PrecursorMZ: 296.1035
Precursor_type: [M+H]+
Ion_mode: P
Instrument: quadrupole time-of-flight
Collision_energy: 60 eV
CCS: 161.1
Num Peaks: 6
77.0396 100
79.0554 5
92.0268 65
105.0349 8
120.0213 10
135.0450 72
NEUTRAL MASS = 295.0957
PRECURSOR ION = C16H14N3O3+
FRAGMENTS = 135.0450 C8H7O2+, 105.0349 C7H5O+, 79.0554 C6H7+, 77.0396 C6H5+
DIAGNOSTIC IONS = 135.0450 = methylenedioxybenzyl or methoxybenzoyl; 105.0349 = benzoyl; 77.0396 = phenyl
FORMULA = C16H13N3O3
RDBE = 12
GROUPS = amide, methoxy, benzene ring
SMILES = COc1ccccc1C(=O)Nc1nonc1-c1ccccc1
